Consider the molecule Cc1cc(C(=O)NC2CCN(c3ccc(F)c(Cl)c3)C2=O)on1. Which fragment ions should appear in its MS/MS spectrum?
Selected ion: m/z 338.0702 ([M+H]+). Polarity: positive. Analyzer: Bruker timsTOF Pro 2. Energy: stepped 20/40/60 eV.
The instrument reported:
m/z=122.040, y=7
m/z=123.048, y=10
m/z=128.991, y=13
m/z=129.998, y=8
m/z=148.056, y=17
m/z=149.063, y=11
m/z=156.001, y=25
m/z=158.017, y=100
m/z=184.033, y=15
m/z=212.027, y=94
m/z=320.060, y=18
m/z=338.070, y=52
Collision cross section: 179.3
